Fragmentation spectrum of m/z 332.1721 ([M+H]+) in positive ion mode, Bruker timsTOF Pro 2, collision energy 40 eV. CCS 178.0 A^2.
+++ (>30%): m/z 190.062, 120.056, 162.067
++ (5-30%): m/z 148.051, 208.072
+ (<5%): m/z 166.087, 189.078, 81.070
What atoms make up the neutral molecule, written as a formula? C16H21N5O3. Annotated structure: C(=O)(c1nc(-c2cnn(C)c2)oc1C)N1CC(C(N)=O)CCC1C.
